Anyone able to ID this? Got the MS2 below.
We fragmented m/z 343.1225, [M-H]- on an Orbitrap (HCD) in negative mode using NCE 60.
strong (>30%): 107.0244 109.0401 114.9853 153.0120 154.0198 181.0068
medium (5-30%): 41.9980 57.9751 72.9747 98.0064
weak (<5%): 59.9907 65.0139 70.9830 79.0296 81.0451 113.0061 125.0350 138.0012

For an [M-H]- ion, the uncharged species has mass 343.1225 + 1.0073 = 344.1298 Da.
Accurate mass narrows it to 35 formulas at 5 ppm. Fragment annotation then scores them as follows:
C12H20F4N4OS +1.1 ppm, 79%
C16H22ClFN2O3 -1.5 ppm, 60%
C10H17FN10OS +1.8 ppm, 79%
C17H20N4O2S -2.7 ppm, 100%
Best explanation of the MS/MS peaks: C17H20N4O2S (-2.7 ppm, RDBE 10).
Identify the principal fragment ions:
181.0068 C7H5N2O2S-, loss of C10H14N2
154.0198 C6H6N2OS-, loss of C11H13N2O
153.0120 C6H5N2OS-, loss of C11H14N2O
109.0401 C5H5N2O-, loss of C12H14N2OS
107.0244 C5H3N2O-, loss of C12H16N2OS
72.9747 C2HOS-, loss of C15H18N4O
57.9751 CNS-, loss of C16H19N3O2
Fragmentation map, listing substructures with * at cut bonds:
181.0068 *C(=O)CSc1nc(=O)cc(C)[nH]1
154.0198 *CSc1nc(=O)cc(C)[nH]1
153.0120 *CSc1nc(=O)cc(C)[nH]1
109.0401 *c1nc(=O)cc(C)[nH]1
Match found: C17H20N4O2S / [nH]1c(C)cc(=O)nc1SCC(=O)N1CCN(c2ccccc2)CC1
